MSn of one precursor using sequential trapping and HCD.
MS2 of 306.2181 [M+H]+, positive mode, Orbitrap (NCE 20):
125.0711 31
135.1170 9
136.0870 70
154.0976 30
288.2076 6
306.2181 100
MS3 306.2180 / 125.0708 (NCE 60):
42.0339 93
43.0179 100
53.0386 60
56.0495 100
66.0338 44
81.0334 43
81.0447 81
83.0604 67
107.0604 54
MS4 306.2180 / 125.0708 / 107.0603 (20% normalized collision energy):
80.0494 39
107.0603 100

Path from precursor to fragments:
C17H28N3O2+, minus C11H19NO gives C6H9N2O+, minus H2O gives C6H7N2+
1. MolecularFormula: C17H27N3O2
2. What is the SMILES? Cn1nccc1C1(O)CN(C(=O)CCCC2CCCCC2)C1
